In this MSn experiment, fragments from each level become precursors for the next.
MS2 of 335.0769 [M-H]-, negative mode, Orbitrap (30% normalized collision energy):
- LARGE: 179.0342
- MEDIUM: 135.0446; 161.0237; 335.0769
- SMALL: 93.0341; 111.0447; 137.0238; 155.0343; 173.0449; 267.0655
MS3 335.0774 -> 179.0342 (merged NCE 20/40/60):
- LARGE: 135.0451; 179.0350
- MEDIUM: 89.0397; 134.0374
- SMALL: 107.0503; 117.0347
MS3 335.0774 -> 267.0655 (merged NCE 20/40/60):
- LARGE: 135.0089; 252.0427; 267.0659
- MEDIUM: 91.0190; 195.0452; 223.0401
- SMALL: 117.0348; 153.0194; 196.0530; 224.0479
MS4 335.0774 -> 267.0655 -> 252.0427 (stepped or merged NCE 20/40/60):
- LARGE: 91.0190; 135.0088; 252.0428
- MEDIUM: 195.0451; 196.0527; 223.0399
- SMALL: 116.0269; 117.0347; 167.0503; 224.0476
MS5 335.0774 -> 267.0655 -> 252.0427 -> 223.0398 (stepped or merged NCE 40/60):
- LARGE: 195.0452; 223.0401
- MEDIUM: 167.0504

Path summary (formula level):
C16H15O8- -(C7H8O4)-> C9H7O4-
C16H15O8- -(H4O4)-> C16H11O4- -(CH3)-> C15H8O4- -(CHO)-> C14H7O3-
Question: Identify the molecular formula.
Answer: C16H16O8
Question: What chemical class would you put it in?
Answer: Phenylpropanoids and polyketides / Cinnamic acids and derivatives
Question: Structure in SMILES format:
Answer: Oc1ccc(C=CC(=O)OC2CC(C(=O)O)=CC(O)C2O)cc1O
Question: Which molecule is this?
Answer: 5-O-Caffeoylshikimic acid
Question: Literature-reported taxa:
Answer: Sarcandra glabra, Pteridium aquilinum, among others
